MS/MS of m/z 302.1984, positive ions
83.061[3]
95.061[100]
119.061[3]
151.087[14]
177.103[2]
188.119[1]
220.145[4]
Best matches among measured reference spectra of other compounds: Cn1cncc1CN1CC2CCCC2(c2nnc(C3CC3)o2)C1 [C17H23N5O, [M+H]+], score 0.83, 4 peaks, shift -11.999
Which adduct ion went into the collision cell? [M+H]+
Determine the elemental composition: C16H23N5O
Groups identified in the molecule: methoxy, tertiary amine, piperidine, imidazole, pyrimidine
Identify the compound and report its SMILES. COCc1nccc(C2CCCN(Cc3cncn3C)C2)n1
MS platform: Bruker timsTOF Pro 2
Energy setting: 40 eV
Collision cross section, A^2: 167.1
